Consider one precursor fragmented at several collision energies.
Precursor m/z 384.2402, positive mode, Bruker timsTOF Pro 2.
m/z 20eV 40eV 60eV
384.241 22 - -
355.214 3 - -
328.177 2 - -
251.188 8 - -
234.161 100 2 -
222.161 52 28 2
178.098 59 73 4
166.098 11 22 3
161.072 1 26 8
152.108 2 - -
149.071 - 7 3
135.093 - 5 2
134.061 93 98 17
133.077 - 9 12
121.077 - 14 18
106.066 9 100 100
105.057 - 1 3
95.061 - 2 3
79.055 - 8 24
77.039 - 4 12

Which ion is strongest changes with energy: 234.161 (C13H20N3O+) at the low end, 106.066 (C7H8N+) at the high end.
Q: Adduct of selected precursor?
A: [M+H]+
Q: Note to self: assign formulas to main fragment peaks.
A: 234.161 C13H20N3O+, 222.161 C12H20N3O+, 178.098 C9H12N3O+, 166.098 C8H12N3O+, 161.072 C9H9N2O+, 134.061 C8H8NO+, 133.077 C8H9N2+, 121.077 C7H9N2+
Q: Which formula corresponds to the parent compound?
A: C21H29N5O2
Q: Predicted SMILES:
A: Cn1cc(C2C(CNC(=O)c3cc[nH]c3C3CC3)CC(=O)N2C(C)(C)C)cn1
